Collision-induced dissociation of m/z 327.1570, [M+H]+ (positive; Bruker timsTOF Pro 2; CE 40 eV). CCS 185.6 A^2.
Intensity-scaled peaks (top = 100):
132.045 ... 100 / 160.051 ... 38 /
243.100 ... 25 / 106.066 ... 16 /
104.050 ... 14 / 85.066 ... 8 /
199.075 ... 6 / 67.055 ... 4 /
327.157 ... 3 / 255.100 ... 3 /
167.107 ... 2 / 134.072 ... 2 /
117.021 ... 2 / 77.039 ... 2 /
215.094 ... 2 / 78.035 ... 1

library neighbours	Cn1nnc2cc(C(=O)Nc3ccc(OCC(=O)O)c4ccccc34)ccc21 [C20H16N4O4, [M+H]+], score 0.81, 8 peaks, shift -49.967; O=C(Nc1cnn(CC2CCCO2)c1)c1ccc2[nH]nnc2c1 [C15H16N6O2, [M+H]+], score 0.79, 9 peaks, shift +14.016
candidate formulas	C16H18N6O2 (+1.8 ppm), C14H23N4O3P (-3.2 ppm), C18H27ClOS (+8.0 ppm), C13H22N6O2S (-8.5 ppm), C10H23ClN6O4 (+8.6 ppm); 47 CHNOPSFCl formulas within 10 ppm
formula	C16H18N6O2
precursor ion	C16H19N6O2+
fragments	243.100 C11H11N6O+; 160.051 C8H6N3O+; 132.045 C8H6NO+
smiles	Cn1nnc2cc(C(=O)Nc3cnn(CC4CCCO4)c3)ccc21
name	1-methyl-N-{1-[(oxolan-2-yl)methyl]-1H-pyrazol-4-yl}-1H-1,2,3-benzotriazole-5-carboxamide
